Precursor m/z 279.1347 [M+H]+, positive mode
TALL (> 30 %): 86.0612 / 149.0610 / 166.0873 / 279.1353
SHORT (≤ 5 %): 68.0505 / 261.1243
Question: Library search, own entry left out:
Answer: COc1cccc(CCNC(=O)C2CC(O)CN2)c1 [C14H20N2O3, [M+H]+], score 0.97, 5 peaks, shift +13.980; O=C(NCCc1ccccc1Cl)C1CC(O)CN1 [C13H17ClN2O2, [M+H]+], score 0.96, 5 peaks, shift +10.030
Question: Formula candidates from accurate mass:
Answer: C14H18N2O4 (+2.8 ppm), C12H23FN2S2 (-4.5 ppm), C15H19FN2S (+7.6 ppm); 20 CHNOPSFCl formulas within 10 ppm
Question: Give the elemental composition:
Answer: C14H18N2O4
Question: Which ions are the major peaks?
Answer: 261.1243 C14H17N2O3+; 166.0873 C9H12NO2+; 149.0610 C9H9O2+; 86.0612 C4H8NO+
Question: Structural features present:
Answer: amide, alcohol, secondary amine, benzene ring, pyrrolidine
Question: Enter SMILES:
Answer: O=C(NCCc1ccc2c(c1)OCO2)C1CC(O)CN1
Question: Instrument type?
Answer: Bruker timsTOF Pro 2
Question: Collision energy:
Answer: 20 eV
Question: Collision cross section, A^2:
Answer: 162.4
